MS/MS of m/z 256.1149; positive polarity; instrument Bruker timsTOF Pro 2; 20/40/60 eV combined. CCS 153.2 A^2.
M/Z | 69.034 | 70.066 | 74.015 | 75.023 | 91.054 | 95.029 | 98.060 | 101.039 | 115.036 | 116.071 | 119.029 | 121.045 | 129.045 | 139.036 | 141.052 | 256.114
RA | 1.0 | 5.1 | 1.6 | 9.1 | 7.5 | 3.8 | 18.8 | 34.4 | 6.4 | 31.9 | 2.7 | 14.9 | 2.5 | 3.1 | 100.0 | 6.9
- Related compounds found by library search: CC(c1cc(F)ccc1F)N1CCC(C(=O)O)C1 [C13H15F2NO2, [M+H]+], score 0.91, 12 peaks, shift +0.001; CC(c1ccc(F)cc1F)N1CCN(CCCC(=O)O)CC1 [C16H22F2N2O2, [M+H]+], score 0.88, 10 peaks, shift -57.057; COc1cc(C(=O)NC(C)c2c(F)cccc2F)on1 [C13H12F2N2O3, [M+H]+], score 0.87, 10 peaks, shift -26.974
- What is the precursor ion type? [M+H]+
- Which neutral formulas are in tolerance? C6H15F2N7S (-0.6 ppm), C13H15F2NO2 (+2.1 ppm), C9H22NO3PS (+7.1 ppm), C6H12F3N7O (+8.2 ppm), C7H18ClN5O3 (-8.6 ppm); 15 CHNOPSFCl formulas within 10 ppm
- Write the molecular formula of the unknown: C13H15F2NO2
- Diagnostic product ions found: 91.054 = benzyl/tropylium, 70.066 = pyrrolinium (proline/pyrrolidine immonium)
- Double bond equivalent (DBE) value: 6
- Structural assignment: CC(c1ccc(F)c(F)c1)N1CCC(C(=O)O)C1
